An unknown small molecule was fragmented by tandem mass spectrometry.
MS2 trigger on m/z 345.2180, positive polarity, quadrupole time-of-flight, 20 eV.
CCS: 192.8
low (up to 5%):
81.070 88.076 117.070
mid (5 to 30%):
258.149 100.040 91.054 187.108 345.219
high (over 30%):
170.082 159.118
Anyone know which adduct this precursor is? [M+H]+
Give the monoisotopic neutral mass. 344.2100
Formula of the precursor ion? C20H29N2O3+
Which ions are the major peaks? 258.149 C16H20NO2+, 170.082 C8H12NO3+, 159.118 C12H15+, 100.040 C4H6NO2+, 91.054 C7H7+
Which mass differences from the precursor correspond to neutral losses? C4H9NO (morpholine) to 258.149
Formula: C20H28N2O3
What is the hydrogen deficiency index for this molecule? 8
Which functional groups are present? amide; benzene ring; morpholine
Deduced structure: O=C(CCC(=O)N1CCOCC1)NC(c1ccccc1)C1CCCC1
